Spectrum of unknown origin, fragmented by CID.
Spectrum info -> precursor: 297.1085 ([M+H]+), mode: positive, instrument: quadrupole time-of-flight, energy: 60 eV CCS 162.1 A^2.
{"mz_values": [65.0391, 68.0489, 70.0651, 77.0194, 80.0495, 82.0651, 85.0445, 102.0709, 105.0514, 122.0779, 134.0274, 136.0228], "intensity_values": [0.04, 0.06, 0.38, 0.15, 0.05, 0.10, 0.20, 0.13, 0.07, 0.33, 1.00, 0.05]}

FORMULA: C11H18F2N2O3S
SMILES: O=C(CCN1CCCS1(=O)=O)N1CC(CC(F)F)C1
